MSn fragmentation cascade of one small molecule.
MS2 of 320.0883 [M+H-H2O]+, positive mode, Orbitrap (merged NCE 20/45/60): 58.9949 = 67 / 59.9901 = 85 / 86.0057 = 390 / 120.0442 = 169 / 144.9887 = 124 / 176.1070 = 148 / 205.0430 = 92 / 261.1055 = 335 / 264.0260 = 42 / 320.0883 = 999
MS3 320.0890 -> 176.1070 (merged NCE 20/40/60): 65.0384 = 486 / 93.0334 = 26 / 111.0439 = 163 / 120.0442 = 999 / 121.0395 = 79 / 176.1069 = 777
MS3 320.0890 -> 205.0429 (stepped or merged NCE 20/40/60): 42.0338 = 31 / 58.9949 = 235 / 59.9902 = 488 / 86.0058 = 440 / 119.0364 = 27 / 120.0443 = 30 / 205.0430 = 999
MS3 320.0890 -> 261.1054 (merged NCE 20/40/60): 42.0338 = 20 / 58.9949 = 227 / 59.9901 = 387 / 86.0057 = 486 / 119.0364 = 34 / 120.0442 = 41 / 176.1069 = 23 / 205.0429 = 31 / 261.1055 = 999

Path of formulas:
C15H18N3OS2+ -(C4H4N2S2)-> C11H14NO+
C15H18N3OS2+ -(C5H9NS)-> C10H9N2OS+
C15H18N3OS2+ -(CHNS)-> C14H17N2OS+
Question: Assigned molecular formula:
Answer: C15H19N3O2S2
Question: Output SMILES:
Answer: CCCCOc1cccc(C(=O)NC(=S)NC2=NCCS2)c1
